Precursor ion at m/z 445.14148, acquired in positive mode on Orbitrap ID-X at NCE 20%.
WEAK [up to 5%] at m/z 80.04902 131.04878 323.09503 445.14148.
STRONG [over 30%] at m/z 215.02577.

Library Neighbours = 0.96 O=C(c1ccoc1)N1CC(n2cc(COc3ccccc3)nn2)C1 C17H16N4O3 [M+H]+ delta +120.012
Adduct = [M+H]+
Candidate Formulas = C13H23F3N8O2S2 (+1.0 ppm), C25H21ClN4O2 (-2.5 ppm), C18H26ClN4O5P (+2.9 ppm), C16H22F2N8OS2 (+3.6 ppm), C21H30FO3PS2 (-3.6 ppm); 143 CHNOPSFCl formulas within 5 ppm
Formula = C25H21ClN4O2
Precursor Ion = C25H22ClN4O2+
Fragments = 215.02577 C13H8ClO+; 131.04878 C9H7O+
Smiles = O=C(c1ccc(-c2cccc(Cl)c2)cc1)N1CC(n2cc(COc3ccccc3)nn2)C1
